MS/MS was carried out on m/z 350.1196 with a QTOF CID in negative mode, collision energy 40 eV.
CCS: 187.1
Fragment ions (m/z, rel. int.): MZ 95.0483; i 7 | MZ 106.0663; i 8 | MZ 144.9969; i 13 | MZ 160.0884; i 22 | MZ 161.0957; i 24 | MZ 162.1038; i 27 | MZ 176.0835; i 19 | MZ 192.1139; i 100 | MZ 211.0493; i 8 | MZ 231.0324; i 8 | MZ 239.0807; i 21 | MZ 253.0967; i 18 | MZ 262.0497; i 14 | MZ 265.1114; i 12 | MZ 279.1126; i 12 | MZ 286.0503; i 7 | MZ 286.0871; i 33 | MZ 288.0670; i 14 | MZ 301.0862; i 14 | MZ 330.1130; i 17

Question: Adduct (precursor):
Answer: [M-H]-
Question: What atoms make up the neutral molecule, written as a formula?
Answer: C16H19ClFN5O
Question: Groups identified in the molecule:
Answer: methoxy; pyridine; pyrrolidine; aryl fluoride; aryl chloride
Question: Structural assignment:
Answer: c1(COC)n[nH]c(C2CN(c3ncc(Cl)cc3F)CC2C2CC2)n1
